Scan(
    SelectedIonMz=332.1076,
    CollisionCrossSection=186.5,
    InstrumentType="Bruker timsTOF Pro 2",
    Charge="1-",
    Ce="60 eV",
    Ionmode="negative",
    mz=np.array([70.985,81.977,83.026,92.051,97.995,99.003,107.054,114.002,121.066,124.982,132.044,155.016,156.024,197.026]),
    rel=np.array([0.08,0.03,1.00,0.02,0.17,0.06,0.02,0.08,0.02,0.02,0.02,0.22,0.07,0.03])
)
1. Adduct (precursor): [M-H]-
2. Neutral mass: 333.1147
3. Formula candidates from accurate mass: C16H19N3O3S (+0.5 ppm), C13H17F2N3O5 (+3.8 ppm), C18H20ClNO3 (+5.1 ppm), C10H21F2N3O5S (-6.4 ppm); 65 CHNOPSFCl formulas within 10 ppm
4. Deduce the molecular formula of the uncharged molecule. C16H19N3O3S
5. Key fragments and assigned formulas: 156.024 C5H6N3OS-, 114.002 C4H4NOS-, 99.003 C3H3N2S-, 97.995 C3H2N2S-
6. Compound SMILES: C(=O)(c1csc(NC(C)=O)n1)N(C)Cc1ccc(C2CC2C)o1
